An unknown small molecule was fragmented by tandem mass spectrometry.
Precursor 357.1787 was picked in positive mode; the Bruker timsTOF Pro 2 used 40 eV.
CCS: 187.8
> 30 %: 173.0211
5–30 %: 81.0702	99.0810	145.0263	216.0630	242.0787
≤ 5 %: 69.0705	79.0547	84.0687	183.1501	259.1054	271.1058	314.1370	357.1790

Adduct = [M+H]+
Formula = C18H23F3N2O2
Smiles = O=C(c1ccc(C(F)(F)F)cc1)N1CCN(CC2CCOCC2)CC1
